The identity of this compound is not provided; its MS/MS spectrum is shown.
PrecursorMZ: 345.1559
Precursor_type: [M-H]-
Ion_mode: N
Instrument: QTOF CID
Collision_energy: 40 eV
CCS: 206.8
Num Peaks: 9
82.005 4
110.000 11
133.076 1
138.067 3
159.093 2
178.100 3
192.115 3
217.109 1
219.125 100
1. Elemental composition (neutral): C17H22N4O4
2. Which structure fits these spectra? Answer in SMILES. O=C(c1ccc(OC)o1)N1CC(c2nc(COC)n[nH]2)C(C2CC2)C1
3. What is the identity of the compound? 5-[(3R,4R)-4-cyclopropyl-1-(5-methoxyfuran-2-carbonyl)pyrrolidin-3-yl]-3-(methoxymethyl)-1H-1,2,4-triazole
